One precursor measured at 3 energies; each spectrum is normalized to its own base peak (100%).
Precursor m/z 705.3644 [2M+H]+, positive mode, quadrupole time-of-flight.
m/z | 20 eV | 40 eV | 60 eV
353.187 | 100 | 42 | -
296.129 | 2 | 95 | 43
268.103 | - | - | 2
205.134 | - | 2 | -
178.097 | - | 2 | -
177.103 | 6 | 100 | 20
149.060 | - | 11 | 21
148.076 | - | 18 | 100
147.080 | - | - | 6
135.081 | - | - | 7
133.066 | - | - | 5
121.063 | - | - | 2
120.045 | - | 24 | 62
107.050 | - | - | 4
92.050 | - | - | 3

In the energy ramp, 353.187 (C21H25N2O3+) starts as the base peak and 148.076 (C9H10NO+) ends as it.
Question: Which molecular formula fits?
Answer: C21H24N2O3
Question: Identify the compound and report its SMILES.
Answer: CCOc1ccccc1CCC(=O)Nc1cccc(C(=O)NC2CC2)c1
Question: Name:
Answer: N-cyclopropyl-3-[3-(2-ethoxyphenyl)propanamido]benzamide
